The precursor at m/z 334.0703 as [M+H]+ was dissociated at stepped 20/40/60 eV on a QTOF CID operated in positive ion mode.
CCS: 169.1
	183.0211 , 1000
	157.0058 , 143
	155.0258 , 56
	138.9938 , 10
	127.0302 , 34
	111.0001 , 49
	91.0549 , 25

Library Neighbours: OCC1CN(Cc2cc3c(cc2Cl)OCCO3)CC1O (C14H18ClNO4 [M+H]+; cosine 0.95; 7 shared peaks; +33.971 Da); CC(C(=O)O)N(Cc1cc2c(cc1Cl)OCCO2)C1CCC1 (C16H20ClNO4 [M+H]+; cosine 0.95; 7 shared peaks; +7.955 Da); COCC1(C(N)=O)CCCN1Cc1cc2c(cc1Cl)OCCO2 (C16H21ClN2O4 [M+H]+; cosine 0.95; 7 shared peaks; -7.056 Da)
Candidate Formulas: C7H11F4N7O2S (-0.2 ppm), C14H12ClN5O3 (+0.5 ppm), C12H9ClFN9 (-7.0 ppm), C11H16ClN5O3S (-9.7 ppm), C14H11N3O7 (+10.0 ppm); 88 CHNOPSFCl formulas within 10 ppm
Formula: C14H12ClN5O3
Precursor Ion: C14H13ClN5O3+
Smiles: Cn1ncc2c(=O)n(Cc3cc4c(cc3Cl)OCCO4)nnc21
Name: 3-[(7-chloro-2,3-dihydro-1,4-benzodioxin-6-yl)methyl]-7-methyl-3H,4H,7H-pyrazolo[3,4-d][1,2,3]triazin-4-one
